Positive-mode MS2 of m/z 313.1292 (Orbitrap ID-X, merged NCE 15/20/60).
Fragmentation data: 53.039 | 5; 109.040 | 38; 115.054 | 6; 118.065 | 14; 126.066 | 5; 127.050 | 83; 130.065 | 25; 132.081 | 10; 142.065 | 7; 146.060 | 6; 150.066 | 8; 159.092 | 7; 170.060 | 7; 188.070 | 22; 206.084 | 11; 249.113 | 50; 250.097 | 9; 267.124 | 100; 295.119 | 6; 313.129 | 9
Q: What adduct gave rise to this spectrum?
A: [M+H]+
Q: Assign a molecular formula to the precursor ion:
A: C16H17N4O3+
Q: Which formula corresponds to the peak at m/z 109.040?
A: C5H5N2O+
Q: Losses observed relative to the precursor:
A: CH2O2 (formic acid (or H2O + CO)) to 267.124
Q: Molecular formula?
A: C16H16N4O3
Q: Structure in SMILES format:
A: Cc1cc(C(=O)NC(Cc2c[nH]c3ccccc23)C(=O)O)n[nH]1
Q: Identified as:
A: 3-(1H-indol-3-yl)-2-[(5-methyl-1H-pyrazol-3-yl)formamido]propanoic acid
